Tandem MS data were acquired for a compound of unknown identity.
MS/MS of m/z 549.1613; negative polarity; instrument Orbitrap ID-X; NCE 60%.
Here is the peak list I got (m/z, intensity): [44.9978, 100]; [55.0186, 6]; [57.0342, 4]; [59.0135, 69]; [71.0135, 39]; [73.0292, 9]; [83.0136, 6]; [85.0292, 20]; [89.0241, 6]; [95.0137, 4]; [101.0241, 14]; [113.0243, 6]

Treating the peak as [M+HCOO]- leaves a neutral of 549.1613 - 44.9982 = 504.1631 Da.
Searched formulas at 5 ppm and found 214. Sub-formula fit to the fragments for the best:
C25H28O11 -0.1 ppm, 100%
C21H24F4N4O6 -0.2 ppm, 100%
C19H21FN10O6 +0.3 ppm, 100%
C23H30F2O8S +0.3 ppm, 100%
Candidate C25H28O11 preferred (-0.1 ppm, RDBE 12); candidates such as C21H24F4N4O6 achieve the same coverage only with more heteroatom kinds.
With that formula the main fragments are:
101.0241 C4H5O3-, loss of C22H24O10
85.0292 C4H5O2-, loss of C22H24O11
71.0135 C3H3O2-, loss of C23H26O11
59.0135 C2H3O2-, loss of C24H26O11; acetate or sugar cross-ring ion
44.9978 CHO2-, loss of C25H28O11
Annotation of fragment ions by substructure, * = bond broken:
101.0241 *C(O)C(O)C(*)CO
Which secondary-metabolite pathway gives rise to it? Shikimates and Phenylpropanoids / Lignans
Known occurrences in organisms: Styrax obassis
Structure: COc1cc(C(O)CCOC2OC(CO)C(O)C(O)C2O)cc2cc(-c3ccc4c(c3)OCO4)oc12 (C25H28O11).
